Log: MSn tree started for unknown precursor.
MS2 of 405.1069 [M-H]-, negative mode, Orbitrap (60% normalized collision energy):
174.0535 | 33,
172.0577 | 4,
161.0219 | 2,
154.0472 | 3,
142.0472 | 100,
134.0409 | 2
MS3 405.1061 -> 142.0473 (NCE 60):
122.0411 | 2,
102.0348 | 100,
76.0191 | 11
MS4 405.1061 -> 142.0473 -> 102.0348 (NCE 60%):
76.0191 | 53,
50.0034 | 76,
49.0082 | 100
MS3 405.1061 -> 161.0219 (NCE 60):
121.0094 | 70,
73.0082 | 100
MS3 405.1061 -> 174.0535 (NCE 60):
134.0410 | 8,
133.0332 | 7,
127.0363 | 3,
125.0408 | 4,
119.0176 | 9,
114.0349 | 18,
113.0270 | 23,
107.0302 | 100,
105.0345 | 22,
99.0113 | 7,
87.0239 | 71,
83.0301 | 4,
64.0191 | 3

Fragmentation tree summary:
C20H16F3N2O4- -(C13H10FNO4)-> C7H6F2N- -(F2H2)-> C7H4N-
C20H16F3N2O4- -(C12H9NO4)-> C8H7F3N-
{"formula": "C20H17F3N2O4", "class": "Benzenoids > Benzene and substituted derivatives > Anilides", "name": "Tasquinimod", "smiles": "COc1cccc2c1c(O)c(C(=O)N(C)c1ccc(C(F)(F)F)cc1)c(=O)n2C"}
